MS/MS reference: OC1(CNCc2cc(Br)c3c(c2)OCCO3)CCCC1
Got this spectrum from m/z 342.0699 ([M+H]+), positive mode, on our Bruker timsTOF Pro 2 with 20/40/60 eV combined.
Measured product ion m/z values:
strong (>30%): 226.9708 [C9H8BrO2+]
medium (5-30%): 198.9765 [C8H8BrO+] 200.9554 [C7H6BrO2+] 342.0697 [C15H21BrNO3+]
weak (<5%): 91.0551 [C7H7+] 92.0632 [C7H8+] 154.9499 [C6H4Br+] 182.9451 [C7H4BrO+] 208.9606 [C9H6BrO+]
